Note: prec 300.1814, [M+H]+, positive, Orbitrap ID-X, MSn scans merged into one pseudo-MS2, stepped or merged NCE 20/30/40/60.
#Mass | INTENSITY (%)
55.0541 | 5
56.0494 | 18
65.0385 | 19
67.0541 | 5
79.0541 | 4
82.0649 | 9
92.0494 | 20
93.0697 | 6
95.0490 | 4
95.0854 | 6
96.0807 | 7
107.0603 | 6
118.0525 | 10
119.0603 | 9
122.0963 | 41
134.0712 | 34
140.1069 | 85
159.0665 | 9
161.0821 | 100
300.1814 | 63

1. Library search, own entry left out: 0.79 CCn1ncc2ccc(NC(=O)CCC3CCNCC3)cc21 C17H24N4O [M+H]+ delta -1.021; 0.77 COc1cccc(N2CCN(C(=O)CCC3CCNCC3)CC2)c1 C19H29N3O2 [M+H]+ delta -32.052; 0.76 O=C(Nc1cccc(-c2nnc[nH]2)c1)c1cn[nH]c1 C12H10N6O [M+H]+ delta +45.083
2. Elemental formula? C16H21N5O
3. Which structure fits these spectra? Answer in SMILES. c1cc(-c2ncn[nH]2)ccc1NC(=O)CCC1CCNCC1
